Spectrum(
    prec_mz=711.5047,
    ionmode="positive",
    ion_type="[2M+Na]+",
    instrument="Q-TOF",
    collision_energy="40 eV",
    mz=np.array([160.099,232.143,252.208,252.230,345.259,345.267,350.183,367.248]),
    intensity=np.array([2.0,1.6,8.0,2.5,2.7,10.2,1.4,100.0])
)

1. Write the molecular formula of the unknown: C20H32N4O
2. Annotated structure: O=C(NC1CCCCCC1)NC1CCN(CCc2ccncc2)CC1
3. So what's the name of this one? 1-cycloheptyl-3-{1-[2-(pyridin-4-yl)ethyl]piperidin-4-yl}urea
